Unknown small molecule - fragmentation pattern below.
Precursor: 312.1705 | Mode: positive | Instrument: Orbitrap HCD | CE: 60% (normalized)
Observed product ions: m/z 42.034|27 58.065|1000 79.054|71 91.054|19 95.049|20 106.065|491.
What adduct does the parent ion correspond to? [M]+
Formula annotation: C18H22N3O2+
Elucidated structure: C[N+](C)(CC(=O)Nc1ccccc1)CC(=O)Nc1ccccc1
Name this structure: Carcainium
